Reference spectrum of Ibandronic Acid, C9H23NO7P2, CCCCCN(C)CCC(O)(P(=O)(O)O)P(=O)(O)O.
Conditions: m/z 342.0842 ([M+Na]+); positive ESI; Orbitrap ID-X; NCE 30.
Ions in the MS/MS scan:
[58.065,0.08] = C3H8N+
[114.127,1.00] = C7H16N+
[260.103,0.24] = C9H20NNaO4P+
